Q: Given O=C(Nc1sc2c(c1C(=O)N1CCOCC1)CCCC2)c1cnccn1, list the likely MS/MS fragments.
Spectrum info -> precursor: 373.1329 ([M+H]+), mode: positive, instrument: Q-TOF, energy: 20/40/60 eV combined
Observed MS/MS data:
**big peaks** 286.0651
**mid-size peaks** 79.0291	88.0758	107.0244	206.0277	288.0626
CCS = 187.0
